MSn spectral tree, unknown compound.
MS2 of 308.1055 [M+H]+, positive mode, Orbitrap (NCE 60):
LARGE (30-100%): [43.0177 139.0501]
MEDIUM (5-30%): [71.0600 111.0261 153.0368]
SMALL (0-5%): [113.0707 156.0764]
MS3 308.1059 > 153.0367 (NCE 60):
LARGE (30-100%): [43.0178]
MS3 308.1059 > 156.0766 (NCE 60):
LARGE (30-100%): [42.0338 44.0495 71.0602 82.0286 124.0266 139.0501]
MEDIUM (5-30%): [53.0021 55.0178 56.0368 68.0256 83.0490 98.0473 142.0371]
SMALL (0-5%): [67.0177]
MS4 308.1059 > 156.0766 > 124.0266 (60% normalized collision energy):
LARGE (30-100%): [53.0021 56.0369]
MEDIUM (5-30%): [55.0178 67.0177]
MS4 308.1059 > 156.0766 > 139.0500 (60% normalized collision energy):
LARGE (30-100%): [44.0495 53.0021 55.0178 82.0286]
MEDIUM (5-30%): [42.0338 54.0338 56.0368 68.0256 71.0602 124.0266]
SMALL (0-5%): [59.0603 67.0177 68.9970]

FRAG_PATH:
C14H18N3O3S+ -(C6H9N3O2)-> C8H9OS+
C14H18N3O3S+ -(C8H8OS)-> C6H10N3O2+ -(CH6N)-> C5H4N2O2+
C14H18N3O3S+ -(C8H8OS)-> C6H10N3O2+ -(H3N)-> C6H7N2O2+
Formula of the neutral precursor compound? C14H17N3O3S
Structure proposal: CC(=O)c1ccc(CCNC(=O)c2cn(C)nc2OC)s1
Q: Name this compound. N-(2-(5-acetylthiophen-2-yl)ethyl)-3-methoxy-1-methyl-1H-pyrazole-4-carboxamide
